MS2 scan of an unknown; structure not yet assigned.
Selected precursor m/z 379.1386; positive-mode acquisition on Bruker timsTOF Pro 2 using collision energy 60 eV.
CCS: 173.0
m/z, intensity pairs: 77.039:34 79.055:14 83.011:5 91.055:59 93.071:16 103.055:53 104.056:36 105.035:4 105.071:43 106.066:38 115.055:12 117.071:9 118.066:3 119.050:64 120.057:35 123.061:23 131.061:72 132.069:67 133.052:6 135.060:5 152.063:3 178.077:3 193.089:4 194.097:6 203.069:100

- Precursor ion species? [M+H]+
- What's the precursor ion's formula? C18H18F3N4O2+
- Loss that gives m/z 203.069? C8H8N4O
- Chemical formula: C18H17F3N4O2
- Best-matching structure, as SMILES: O=C(Cn1nnc2ccccc21)NCc1ccc(COCC(F)(F)F)cc1
